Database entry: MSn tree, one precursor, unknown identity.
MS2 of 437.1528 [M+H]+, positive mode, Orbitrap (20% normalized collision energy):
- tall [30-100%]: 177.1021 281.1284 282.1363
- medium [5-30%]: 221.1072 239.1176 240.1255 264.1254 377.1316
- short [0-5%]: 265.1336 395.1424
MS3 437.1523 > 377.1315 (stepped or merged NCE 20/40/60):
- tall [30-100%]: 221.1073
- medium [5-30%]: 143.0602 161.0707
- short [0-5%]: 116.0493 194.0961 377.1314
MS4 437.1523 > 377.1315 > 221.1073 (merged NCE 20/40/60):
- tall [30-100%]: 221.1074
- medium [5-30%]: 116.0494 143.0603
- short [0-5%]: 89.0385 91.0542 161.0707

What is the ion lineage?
C24H25N2O4S+ -(C2H4O2)-> C22H21N2O2S+ -(C7H8O2S)-> C15H13N2+
FORMULA	C24H24N2O4S
SMILES	CC(=O)Nc1ccc(C)cc1N(CC(=O)c1ccccc1)S(=O)(=O)c1ccc(C)cc1
